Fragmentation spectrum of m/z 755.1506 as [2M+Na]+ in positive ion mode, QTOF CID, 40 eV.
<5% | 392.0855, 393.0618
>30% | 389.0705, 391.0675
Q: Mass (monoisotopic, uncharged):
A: 366.0805
Q: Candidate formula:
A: C17H19ClN2O3S
